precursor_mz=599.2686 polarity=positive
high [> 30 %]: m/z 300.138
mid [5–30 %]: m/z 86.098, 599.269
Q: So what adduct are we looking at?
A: [2M+H]+
Q: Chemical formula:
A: C13H21N3O3S
Q: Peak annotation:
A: 86.098 C5H12N+
Q: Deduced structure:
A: c1c(C)cc(NC(=O)C(N)C(C)(C)C)cc1S(N)(=O)=O
Q: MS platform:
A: Bruker timsTOF Pro 2
Q: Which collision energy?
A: 20 eV
Q: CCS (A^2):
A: 234.1
